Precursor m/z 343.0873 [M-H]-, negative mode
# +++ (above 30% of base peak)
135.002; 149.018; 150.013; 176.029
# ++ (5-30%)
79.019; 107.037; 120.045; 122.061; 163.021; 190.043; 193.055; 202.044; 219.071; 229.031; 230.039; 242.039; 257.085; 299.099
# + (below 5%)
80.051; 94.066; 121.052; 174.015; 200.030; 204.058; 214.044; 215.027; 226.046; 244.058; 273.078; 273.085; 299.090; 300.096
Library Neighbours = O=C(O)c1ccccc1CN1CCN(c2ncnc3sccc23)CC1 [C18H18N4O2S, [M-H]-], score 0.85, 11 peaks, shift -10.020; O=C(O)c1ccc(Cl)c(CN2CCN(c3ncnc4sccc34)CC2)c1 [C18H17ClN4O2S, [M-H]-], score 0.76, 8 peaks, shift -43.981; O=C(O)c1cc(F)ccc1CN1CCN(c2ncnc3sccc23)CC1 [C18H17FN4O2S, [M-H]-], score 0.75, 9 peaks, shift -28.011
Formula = C16H16N4O3S
Fragments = 299.099 C15H15N4OS-; 219.071 C10H11N4S-; 202.044 C10H8N3S-; 176.029 C8H6N3S-; 150.013 C6H4N3S-; 149.018 C7H5N2S-; 135.002 C6H3N2S-; 122.061 C7H8NO-
Groups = carboxylic acid; tertiary amine; piperazine; furan; thiophene; pyrimidine
Smiles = O=C(O)c1occc1CN1CCN(c2ncnc3ccsc23)CC1
Instrument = Bruker timsTOF Pro 2
Collision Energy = 40 eV
Ccs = 186.8
